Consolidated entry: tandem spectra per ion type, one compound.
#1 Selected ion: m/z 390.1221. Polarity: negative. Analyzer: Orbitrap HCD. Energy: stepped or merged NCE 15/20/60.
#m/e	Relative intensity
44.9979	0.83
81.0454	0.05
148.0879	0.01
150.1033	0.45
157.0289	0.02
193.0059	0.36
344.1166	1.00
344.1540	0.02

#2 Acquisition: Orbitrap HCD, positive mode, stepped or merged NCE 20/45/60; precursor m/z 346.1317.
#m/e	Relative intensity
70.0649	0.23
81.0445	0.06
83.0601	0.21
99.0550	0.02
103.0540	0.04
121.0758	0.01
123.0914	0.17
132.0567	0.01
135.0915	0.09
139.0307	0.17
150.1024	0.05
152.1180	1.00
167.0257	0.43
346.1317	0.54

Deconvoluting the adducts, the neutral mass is 345.1239 from 390.1221 as [M+HCOO]-; 345.1244 from 346.1317 as [M+H]+.
Molecular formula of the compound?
C18H20ClN3O2
Identify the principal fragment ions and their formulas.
from the [M+HCOO]- precursor, 344.1166 C18H19ClN3O2-; 193.0059 C10H6ClO2-; 150.1033 C8H12N3-; 81.0454 C4H5N2-
SMILES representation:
O=C(Cc1cc(Cl)cc2c1OCC2)N1CCCC(c2ccn[nH]2)C1
